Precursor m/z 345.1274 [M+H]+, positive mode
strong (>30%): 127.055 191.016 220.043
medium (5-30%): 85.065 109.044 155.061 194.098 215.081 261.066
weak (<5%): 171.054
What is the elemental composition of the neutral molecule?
C18H20N2O3S
What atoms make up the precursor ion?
C18H21N2O3S+
Canonical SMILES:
N#CCCN(C1CCOCC1)S(=O)(=O)c1ccc2ccccc2c1
Instrument:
Bruker timsTOF Pro 2
CE:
stepped 20/40/60 eV
Collision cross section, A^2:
187.0
